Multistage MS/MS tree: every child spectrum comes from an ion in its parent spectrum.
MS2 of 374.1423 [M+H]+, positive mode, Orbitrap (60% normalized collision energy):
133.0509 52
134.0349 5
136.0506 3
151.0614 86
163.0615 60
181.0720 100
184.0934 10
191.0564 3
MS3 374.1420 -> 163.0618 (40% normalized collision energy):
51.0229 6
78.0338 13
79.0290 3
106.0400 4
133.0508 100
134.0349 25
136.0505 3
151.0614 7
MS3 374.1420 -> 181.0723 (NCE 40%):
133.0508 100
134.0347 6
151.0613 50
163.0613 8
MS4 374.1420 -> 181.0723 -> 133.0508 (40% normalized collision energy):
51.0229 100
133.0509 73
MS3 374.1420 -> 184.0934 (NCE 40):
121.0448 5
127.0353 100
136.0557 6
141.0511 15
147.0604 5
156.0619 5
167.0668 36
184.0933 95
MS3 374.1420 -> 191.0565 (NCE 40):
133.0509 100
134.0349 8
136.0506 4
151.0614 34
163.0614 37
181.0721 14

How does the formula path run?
C18H18F2N5O2+ -(C11H11F2NO)-> C7H7N4O+
C18H18F2N5O2+ -(C8H6N4O2)-> C10H12F2N+
C18H18F2N5O2+ -(C10H11F2N)-> C8H7N4O2+
Question: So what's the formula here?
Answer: C18H17F2N5O2
Question: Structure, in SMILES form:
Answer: Cn1ncc2c(=O)n(CC(=O)N3CCC(c4c(F)cccc4F)C3)cnc21
